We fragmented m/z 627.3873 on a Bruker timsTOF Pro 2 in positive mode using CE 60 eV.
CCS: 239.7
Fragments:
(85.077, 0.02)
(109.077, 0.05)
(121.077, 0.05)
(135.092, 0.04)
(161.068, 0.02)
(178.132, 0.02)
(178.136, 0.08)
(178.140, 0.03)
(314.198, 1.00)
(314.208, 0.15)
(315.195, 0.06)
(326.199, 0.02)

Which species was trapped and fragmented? [2M+H]+. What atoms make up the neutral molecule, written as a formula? C17H23N5O. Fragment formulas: 314.198 C17H24N5O+; 178.136 C10H16N3+; 135.092 C8H11N2+; 121.077 C7H9N2+; 109.077 C6H9N2+. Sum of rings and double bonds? 9. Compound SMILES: Cc1n[nH]c(C)c1CC(=O)N1CCCN(c2ccncc2)CC1.
